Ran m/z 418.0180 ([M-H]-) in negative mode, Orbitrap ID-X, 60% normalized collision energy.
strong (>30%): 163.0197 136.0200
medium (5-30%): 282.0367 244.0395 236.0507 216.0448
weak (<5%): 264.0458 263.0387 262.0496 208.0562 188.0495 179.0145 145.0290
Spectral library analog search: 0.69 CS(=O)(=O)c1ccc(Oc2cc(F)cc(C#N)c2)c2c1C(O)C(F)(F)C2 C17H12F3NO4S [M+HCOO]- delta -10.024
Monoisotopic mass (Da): 419.0251
Candidate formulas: C17H10F5NO4S (+0.5 ppm), C10H10F5N7O2S2 (-1.1 ppm), C17H9Cl2F2N7 (-2.8 ppm), C13H17F3NO5PS2 (+3.6 ppm), C16H9N3O11 (+3.7 ppm); 128 CHNOPSFCl formulas within 5 ppm
Proposed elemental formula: C17H10F5NO4S
Moieties: sulfone; alcohol; nitrile; benzene ring; aryl fluoride
What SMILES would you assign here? N#Cc1cc(F)cc(Oc2ccc(S(=O)(=O)C(F)F)c3c2CC(F)(F)C3O)c1
What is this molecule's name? (Rac)-PT2399
